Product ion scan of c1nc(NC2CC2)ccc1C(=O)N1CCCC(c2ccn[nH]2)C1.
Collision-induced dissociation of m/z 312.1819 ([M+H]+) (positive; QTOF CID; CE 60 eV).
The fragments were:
        Mass       Height   Annotation
      77.040           12
      78.035           31       C5H4N+
      79.055           13
      89.039            3
      91.042            3       C6H5N+
      92.050            3       C6H6N+
      93.045            8      C5H5N2+
      93.058            4       C6H7N+
     104.050            3       C7H6N+
     106.066           41       C7H8N+
     107.061            4      C6H7N2+
     116.050            7       C8H6N+
     117.045            5      C7H5N2+
     118.053          100      C7H6N2+
     121.040            5     C6H5N2O+
     131.061            8      C8H7N2+
     132.069           23      C8H8N2+
     133.077           69      C8H9N2+
     134.061           19
     161.072           50     C9H9N2O+
CCS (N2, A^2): 175.7
